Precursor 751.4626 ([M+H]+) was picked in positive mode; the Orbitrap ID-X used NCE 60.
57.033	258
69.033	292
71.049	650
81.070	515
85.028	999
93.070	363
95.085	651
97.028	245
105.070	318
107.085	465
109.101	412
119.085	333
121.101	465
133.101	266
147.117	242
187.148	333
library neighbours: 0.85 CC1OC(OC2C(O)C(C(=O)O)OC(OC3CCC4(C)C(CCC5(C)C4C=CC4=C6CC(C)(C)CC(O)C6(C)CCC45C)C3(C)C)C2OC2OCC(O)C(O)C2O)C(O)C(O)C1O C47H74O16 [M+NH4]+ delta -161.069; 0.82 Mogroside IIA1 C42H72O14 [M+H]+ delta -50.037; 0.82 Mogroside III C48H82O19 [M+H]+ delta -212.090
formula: C41H66O12
fragments: 95.085 C7H11+; 85.028 C4H5O2+; 71.049 C4H7O+
rdbe: 9
np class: Terpenoids > Triterpenoids
groups: carboxylic acid, alcohol, glycoside, steroid-type tetracycle
smiles: C=C(C)C1CCC2(C(=O)O)CCC3(C)C(CCC4C5(C)CCC(OC6OCC(O)C(O)C6OC6OC(C)C(O)C(O)C6O)C(C)(CO)C5CCC43C)C12
name: Pulchinenoside A
reported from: Pulsatilla cernua, Pulsatilla chinensis
